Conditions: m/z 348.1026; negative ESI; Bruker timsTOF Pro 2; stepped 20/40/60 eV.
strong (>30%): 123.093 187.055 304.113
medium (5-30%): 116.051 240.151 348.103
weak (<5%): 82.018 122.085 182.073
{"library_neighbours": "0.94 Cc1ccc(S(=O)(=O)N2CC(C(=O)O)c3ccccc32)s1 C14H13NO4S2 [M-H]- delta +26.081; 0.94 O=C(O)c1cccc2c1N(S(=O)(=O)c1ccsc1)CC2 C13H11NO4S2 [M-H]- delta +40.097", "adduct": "[M-H]-", "formula": "C16H19N3O4S", "fragments": "304.113 C15H18N3O2S-, 187.055 C7H11N2O2S-, 123.093 C7H11N2-, 122.085 C7H10N2-, 116.051 C8H6N-", "smiles": "CC(C)Cn1cnc(S(=O)(=O)N2CCc3cccc(C(=O)O)c32)c1", "name": "1-{[1-(2-methylpropyl)-1H-imidazol-4-yl]sulfonyl}-2,3-dihydro-1H-indole-7-carboxylic acid"}
